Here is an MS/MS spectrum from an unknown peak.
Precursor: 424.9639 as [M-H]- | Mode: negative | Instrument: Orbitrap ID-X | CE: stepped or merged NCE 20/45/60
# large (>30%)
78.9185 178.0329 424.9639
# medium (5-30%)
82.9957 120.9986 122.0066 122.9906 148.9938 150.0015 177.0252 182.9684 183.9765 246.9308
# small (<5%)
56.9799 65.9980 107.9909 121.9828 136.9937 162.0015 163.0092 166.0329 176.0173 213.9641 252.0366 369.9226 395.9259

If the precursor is [M-H]-, then M = 424.9639 + 1.0073 = 425.9712 Da.
Allowing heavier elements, C16H15BrN2O3S2 fits at +1.0 ppm (RDBE 10).
Can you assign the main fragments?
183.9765 C7H7BrN-, loss of C9H7NO3S2
182.9684 C6H3N2OS2-, loss of C10H11BrO2
178.0329 C9H8NOS-, loss of C7H6BrNO2S
177.0252 C9H7NOS-, loss of C7H7BrNO2S
150.0015 C7H4NOS-, loss of C9H10BrNO2S
120.9986 C6H3NS-, loss of C10H11BrNO3S
78.9185 Br-, loss of C16H14N2O3S2; bromide
These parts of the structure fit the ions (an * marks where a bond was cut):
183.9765 *Nc1ccc(C)cc1Br
178.0329 *c1cc(-c2cc(CC)no2)cs1
177.0252 *c1cc(-c2cc(CC)no2)cs1
150.0015 *c1cc(-c2csc(*)c2)on1
Best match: CCc1cc(-c2csc(S(=O)(=O)Nc3ccc(C)cc3Br)c2)on1 [C16H15BrN2O3S2]
